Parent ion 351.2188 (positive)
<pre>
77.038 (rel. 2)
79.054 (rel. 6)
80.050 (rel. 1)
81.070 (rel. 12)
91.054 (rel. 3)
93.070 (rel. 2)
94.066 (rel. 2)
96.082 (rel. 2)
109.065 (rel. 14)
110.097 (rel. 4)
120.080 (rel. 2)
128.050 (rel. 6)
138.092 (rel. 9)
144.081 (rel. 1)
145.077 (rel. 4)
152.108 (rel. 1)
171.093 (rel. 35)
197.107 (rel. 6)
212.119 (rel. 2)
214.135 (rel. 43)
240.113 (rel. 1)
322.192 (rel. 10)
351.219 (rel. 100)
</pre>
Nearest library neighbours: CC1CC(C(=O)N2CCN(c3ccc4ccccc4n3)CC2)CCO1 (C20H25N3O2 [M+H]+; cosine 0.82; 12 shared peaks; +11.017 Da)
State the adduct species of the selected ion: [M+H]+
Formulas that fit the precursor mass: C19H31N2O2P (-2.3 ppm), C21H26N4O (+2.5 ppm), C16H26F4N4 (+6.2 ppm), C18H32F2O2S (+6.9 ppm), C15H31ClN4O3 (+8.7 ppm); 26 CHNOPSFCl formulas within 10 ppm
Best-fit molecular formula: C21H26N4O
MS2 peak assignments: 214.135 C13H16N3+; 171.093 C11H11N2+; 109.065 C7H9O+
Elucidated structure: O=C(C1CC12CCNCC2)N1CCN(c2ccc3ccccc3n2)CC1
Instrument: Bruker timsTOF Pro 2
Energy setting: stepped 20/40/60 eV
Collision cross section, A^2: 182.2
